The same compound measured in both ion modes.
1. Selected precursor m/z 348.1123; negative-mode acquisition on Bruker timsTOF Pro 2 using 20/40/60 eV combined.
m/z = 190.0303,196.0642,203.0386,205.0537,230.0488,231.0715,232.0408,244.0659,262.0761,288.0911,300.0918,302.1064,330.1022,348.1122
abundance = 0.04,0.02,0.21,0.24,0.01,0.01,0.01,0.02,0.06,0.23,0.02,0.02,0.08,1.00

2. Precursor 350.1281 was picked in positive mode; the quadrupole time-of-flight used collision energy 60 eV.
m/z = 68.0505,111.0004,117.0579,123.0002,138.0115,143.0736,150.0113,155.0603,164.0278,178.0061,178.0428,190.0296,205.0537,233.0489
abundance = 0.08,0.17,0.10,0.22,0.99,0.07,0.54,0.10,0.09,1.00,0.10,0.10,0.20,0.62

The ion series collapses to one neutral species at 349.1196 from 348.1123 as [M-H]-; 349.1208 from 350.1281 as [M+H]+.
formula	C17H20ClN3O3
fragments	from the [M+H]+ precursor, 233.0489 C12H10ClN2O+, 205.0537 C11H10ClN2+, 155.0603 C10H7N2+, 111.0004 C6H4Cl+, 68.0505 C4H6N+
smiles	CCc1[nH]c(-c2ccc(Cl)cc2)nc1C(=O)N(C)C1COCC1O
